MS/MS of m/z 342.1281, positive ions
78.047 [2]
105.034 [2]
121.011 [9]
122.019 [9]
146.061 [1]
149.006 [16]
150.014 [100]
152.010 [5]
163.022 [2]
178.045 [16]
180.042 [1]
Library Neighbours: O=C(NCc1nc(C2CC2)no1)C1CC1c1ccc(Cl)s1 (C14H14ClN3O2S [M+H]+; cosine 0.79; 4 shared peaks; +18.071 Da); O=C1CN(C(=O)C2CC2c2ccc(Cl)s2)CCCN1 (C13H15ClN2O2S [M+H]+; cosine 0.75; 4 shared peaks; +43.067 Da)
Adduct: [M+H]+
Formula: C18H19N3O2S
Smiles: CCOc1ccc(-c2csc(Cn3c(C)cc(C)nc3=O)n2)cc1
Instrument: Bruker timsTOF Pro 2
Collision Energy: 60 eV
Ccs: 187.1
